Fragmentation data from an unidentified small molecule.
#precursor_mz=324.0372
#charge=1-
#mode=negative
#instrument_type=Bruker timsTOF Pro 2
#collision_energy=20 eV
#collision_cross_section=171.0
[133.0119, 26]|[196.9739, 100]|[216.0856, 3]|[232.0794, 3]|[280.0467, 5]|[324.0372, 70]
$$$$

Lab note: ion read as [M-H]-, so M = 324.0372 + 1.0073 = 325.0445 Da.
Within 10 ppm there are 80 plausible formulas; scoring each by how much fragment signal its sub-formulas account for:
C8H14F3NO7S +0.5 ppm, 98%
C14H15NO4S2 +0.7 ppm, 98%
C11H11ClF3N3O3 +1.1 ppm, 96%
C8H16N5O3PS2 +3.9 ppm, 98%
Coverage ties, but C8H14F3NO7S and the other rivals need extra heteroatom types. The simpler C14H15NO4S2 is right (+0.7 ppm; RDBE 8).
Interpreting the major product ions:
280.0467 C13H14NO2S2-, loss of carbon dioxide (CO2)
196.9739 C8H5O2S2-, loss of C6H9NO2
133.0119 C8H5S-, loss of C6H9NO4S
Confirmed: O=C(O)C1CCCCN1S(=O)(=O)c1csc2ccccc12 (C14H15NO4S2).
